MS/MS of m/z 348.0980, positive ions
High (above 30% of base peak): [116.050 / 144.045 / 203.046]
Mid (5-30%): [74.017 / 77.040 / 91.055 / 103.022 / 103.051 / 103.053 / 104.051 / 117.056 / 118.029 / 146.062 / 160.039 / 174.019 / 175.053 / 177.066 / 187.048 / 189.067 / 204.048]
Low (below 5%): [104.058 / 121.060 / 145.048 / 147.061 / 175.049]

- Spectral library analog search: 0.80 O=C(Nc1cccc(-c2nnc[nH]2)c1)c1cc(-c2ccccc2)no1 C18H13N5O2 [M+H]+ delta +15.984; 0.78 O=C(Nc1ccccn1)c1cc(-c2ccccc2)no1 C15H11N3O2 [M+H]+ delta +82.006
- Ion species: [M+H]+
- What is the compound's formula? C19H13N3O4
- Interpreted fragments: 203.046 C10H7N2O3+, 174.019 C9H4NO3+, 144.045 C9H6NO+, 116.050 C8H6N+, 77.040 C6H5+
- To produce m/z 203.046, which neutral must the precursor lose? C9H7NO
- Motif-indicating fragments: 77.040 = phenyl
- SMILES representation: CN1C(=O)c2ccc(NC(=O)c3cc(-c4ccccc4)no3)cc2C1=O
- Name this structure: N-(2-methyl-1,3-dioxo-2,3-dihydro-1H-isoindol-5-yl)-3-phenyl-1,2-oxazole-5-carboxamide
- Instrument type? Bruker timsTOF Pro 2
- Collision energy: 40 eV
- CCS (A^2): 191.0
